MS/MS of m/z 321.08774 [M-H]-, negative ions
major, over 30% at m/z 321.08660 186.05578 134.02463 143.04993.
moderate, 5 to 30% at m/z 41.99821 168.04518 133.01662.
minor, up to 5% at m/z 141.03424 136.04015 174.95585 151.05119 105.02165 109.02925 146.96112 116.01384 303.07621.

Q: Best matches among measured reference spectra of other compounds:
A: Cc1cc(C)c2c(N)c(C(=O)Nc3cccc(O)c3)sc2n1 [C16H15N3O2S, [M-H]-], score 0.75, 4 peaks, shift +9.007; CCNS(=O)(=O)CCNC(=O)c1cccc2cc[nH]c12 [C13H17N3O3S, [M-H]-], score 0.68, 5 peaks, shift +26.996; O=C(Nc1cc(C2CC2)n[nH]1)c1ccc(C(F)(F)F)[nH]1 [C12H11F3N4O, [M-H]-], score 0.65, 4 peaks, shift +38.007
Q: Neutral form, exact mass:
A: 322.0954
Q: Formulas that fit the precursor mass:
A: C18H14N2O4 (-1.1 ppm), C13H15ClN6O2 (+1.6 ppm), C19H15FN2S (+3.2 ppm), C9H13F3N8S (+4.4 ppm); 34 CHNOPSFCl formulas within 5 ppm
Q: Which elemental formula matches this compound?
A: C18H14N2O4
Q: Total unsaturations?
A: 13
Q: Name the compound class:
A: Naphthalenes / Naphthalenecarboxylic acids and derivatives
Q: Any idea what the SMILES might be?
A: O=C(NN=Cc1ccc(O)c(O)c1)c1cc2ccccc2cc1O
Q: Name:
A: Dynasore
Q: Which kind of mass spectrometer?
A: Orbitrap ID-X
Q: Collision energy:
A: NCE 20/30/60 merged
